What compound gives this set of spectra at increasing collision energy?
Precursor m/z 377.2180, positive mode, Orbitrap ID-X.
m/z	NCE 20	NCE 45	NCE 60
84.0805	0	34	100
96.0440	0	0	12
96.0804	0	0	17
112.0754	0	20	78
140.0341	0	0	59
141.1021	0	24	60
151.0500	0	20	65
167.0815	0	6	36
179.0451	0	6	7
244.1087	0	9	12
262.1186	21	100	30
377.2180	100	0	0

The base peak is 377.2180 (C19H29N4O4+) when the collision energy is low and 84.0805 (C5H10N+) when it is high.
1. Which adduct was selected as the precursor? [M+H]+
2. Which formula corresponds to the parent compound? C19H28N4O4
3. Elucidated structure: CC1CN(CC2CCCN2C(=O)CNC(=O)c2ncccc2O)CC(C)O1
